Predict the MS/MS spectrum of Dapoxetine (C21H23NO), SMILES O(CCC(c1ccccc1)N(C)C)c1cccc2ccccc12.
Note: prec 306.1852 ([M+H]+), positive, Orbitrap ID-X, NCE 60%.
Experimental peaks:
```
46.0650 : 17
91.0540 : 5
115.0541 : 8
117.0697 : 39
128.0620 : 11
129.0697 : 83
145.0648 : 25
155.0855 : 12
157.0648 : 100
165.0701 : 3
183.0808 : 9
```
